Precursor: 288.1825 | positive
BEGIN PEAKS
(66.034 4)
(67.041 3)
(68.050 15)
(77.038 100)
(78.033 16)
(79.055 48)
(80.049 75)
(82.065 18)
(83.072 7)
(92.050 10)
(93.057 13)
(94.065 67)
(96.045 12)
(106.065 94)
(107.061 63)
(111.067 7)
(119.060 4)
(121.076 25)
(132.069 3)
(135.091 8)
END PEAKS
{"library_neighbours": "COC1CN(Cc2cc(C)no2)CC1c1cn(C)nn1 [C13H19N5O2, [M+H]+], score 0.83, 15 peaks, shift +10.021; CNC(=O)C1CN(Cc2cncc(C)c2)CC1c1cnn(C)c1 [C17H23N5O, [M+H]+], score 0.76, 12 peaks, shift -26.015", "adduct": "[M+H]+", "neutral_mass": "287.1746", "formula": "C15H21N5O", "smiles": "N1(Cc2ccncc2C)CC(OC)C(c2cn(C)nn2)C1", "instrument": "Bruker timsTOF Pro 2", "collision_energy": "60 eV", "ccs": "167.2"}
